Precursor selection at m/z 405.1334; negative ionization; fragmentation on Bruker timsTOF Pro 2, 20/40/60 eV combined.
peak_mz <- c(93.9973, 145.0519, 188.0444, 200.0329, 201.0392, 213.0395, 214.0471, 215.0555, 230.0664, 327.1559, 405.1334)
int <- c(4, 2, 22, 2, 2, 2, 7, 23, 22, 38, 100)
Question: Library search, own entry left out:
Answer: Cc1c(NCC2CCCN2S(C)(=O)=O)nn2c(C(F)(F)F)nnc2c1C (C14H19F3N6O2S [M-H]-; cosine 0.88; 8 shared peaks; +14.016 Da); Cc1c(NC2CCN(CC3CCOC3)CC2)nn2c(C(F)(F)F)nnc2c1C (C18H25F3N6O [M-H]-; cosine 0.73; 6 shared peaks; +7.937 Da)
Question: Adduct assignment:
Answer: [M-H]-
Question: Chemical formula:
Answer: C15H21F3N6O2S
Question: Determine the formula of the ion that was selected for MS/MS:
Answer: C15H20F3N6O2S-
Question: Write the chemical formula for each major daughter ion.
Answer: 327.1559 C14H18F3N6-, 230.0664 C8H7F3N5-, 215.0555 C8H6F3N4-, 93.9973 CH4NO2S-
Question: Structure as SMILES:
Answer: Cc1c(NCC2CCN(S(C)(=O)=O)CC2)nn2c(C(F)(F)F)nnc2c1C
